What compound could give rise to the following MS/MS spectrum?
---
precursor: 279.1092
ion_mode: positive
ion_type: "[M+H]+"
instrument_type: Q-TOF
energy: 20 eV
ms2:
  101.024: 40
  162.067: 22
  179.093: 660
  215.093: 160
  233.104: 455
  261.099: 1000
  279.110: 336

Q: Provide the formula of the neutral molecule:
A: C12H14N4O4
Q: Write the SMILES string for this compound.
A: Cn1c(=O)n(C)c2nc(NC(=O)CCC(=O)O)ccc21
